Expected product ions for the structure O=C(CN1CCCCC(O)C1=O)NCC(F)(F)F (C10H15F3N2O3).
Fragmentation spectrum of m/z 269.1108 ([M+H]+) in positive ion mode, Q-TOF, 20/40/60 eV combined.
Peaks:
+++ [> 30 %]: [114.0921	142.0868	170.0821]
++ [5–30 %]: [70.0656	85.0651	96.0817]
Ion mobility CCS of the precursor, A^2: 155.1
